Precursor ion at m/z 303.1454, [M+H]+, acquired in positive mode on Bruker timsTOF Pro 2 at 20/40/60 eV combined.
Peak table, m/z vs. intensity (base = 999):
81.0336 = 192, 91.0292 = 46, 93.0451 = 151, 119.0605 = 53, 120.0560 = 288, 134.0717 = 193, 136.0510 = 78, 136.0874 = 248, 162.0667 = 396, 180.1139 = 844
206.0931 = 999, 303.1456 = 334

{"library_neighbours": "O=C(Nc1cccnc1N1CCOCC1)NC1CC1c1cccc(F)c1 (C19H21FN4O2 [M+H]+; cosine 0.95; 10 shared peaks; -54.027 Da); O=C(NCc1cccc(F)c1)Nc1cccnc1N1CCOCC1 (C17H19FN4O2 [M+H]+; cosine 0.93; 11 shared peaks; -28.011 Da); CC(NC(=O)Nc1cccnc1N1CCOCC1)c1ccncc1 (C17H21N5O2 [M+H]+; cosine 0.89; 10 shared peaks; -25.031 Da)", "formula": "C15H18N4O3", "fragments": "206.0931 C10H12N3O2+, 180.1139 C9H14N3O+, 162.0667 C8H8N3O+, 136.0874 C7H10N3+, 134.0717 C7H8N3+, 120.0560 C6H6N3+, 93.0451 C5H5N2+, 81.0336 C5H5O+", "groups": "urea, pyridine, morpholine, furan", "smiles": "O=C(NCc1ccoc1)Nc1cccnc1N1CCOCC1"}
